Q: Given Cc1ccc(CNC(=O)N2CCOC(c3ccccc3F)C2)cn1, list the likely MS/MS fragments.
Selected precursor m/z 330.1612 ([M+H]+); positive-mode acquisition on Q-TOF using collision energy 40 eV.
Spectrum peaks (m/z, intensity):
strong (>30%): 149.072
medium (5-30%): 107.073 [C7H9N+]
